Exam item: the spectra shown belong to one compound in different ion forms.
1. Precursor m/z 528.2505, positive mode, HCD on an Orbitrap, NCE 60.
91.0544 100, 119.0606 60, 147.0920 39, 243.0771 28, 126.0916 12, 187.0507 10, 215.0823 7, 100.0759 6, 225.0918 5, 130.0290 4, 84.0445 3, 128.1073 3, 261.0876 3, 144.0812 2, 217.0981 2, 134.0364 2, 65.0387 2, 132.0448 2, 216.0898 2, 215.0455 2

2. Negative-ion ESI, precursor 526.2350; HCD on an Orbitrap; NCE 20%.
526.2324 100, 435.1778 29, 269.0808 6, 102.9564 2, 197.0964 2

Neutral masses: 527.2432 from 528.2505 as [M+H]+; 527.2423 from 526.2350 as [M-H]-.
1. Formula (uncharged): C31H33N3O5
2. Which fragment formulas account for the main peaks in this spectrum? from the [M+H]+ precursor, 243.0771 C13H11N2O3+; 147.0920 C9H11N2+; 126.0916 C7H12NO+; 119.0606 C7H7N2+; 91.0544 C7H7+
3. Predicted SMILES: Cc1cc(C(O)=C2C(=O)C(=O)N(CCCN3CCOCC3)C2c2ccncc2)ccc1OCc1ccccc1
